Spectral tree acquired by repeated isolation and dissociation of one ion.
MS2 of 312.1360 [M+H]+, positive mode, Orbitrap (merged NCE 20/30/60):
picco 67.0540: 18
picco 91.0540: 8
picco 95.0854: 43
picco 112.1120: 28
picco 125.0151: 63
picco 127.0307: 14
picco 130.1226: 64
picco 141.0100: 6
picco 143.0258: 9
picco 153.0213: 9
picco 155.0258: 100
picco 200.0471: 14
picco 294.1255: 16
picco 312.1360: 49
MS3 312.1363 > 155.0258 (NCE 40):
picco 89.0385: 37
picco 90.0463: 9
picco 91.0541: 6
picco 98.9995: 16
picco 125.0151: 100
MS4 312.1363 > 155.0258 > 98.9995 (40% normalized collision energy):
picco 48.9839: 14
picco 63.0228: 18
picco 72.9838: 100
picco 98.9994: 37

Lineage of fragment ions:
C16H23ClNO3+ -(C8H15NO2)-> C8H8ClO+ -(C3H4O)-> C5H4Cl+
Q: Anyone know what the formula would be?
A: C16H22ClNO3
Q: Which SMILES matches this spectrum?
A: COc1ccc(Cl)cc1CC(=O)NC1CCCCC1CO
